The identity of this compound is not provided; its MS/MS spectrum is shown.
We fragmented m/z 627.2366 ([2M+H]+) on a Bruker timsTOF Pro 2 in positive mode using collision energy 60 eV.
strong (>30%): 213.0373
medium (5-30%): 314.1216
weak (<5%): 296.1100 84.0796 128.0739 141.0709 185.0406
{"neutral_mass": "313.1136", "precursor_ion": "C36H39N2O4S2+", "fragments": "314.1216 C18H20NO2S+, 213.0373 C13H9OS+", "diagnostic_ions": "84.0796 = tetrahydropyridinium (piperidine type)", "formula": "C18H19NO2S", "rdbe": "10", "groups": "amide; alcohol; benzene ring; piperidine; thiophene", "smiles": "O=C(c1cc2c(s1)-c1ccccc1CC2)N1CCC(O)CC1", "name": "1-{4H,5H-naphtho[1,2-b]thiophene-2-carbonyl}piperidin-4-ol"}
